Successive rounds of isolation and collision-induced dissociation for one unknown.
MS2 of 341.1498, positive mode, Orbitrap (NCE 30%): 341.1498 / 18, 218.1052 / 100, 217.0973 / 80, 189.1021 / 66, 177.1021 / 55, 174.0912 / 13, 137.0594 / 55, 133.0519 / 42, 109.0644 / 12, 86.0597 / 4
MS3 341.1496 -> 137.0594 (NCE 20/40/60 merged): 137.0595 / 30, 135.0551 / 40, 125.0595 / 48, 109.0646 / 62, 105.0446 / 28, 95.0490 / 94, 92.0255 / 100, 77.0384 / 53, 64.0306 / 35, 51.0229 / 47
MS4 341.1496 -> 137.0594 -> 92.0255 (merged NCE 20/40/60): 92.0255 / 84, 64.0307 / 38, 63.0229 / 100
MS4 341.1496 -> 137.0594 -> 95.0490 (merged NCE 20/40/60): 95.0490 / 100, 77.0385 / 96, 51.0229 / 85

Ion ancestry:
C19H21N2O4+ -(C11H12N2O2)-> C8H9O2+ -(C2H5O)-> C6H4O+
C19H21N2O4+ -(C11H12N2O2)-> C8H9O2+ -(C2H2O)-> C6H7O+
Which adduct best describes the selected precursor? [M+H]+. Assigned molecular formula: C19H20N2O4. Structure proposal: COc1ccc(OCC(=O)Nc2ccc(N3CCCC3=O)cc2)cc1.
